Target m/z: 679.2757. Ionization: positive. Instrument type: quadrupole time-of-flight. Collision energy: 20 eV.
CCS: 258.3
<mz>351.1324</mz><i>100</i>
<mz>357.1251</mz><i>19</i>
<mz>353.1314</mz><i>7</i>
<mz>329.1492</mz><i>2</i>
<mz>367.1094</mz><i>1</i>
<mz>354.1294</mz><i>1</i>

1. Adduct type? [2M+Na]+
2. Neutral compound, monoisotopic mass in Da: 328.1423
3. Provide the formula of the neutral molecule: C18H20N2O4
